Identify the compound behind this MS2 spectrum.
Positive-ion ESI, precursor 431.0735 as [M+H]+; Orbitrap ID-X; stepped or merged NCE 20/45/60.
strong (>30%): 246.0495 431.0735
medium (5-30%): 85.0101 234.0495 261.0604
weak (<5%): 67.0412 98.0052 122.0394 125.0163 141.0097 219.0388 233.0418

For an [M+H]+ ion, the uncharged species has mass 431.0735 - 1.0073 = 430.0662 Da.
Formula: C20H16ClFN4O2S, -1.0 ppm, RDBE 14 (one of 156 candidates at 5 ppm).
Fragment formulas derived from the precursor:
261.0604 C12H10FN4S+, loss of C8H7ClO2
246.0495 C12H9FN3S+, loss of C8H8ClNO2
234.0495 C11H9FN3S+, loss of C9H8ClNO2
Each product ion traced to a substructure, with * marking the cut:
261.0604 *NCCc1csc2nc(-c3ccc(F)cc3)nn12
246.0495 *CCc1csc2nc(-c3ccc(F)cc3)nn12
234.0495 *Cc1csc2nc(-c3ccc(F)cc3)nn12
The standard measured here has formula C20H16ClFN4O2S and structure O=C(COc1ccc(Cl)cc1)NCCc1csc2nc(-c3ccc(F)cc3)nn12.
